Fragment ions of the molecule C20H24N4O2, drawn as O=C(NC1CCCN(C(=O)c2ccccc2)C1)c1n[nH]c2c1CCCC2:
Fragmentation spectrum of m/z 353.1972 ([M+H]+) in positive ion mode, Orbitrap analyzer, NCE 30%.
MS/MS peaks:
84.0804 55
105.0332 81
167.0815 25
185.0708 13
188.1069 100
205.1335 9
231.1604 10
353.1988 12
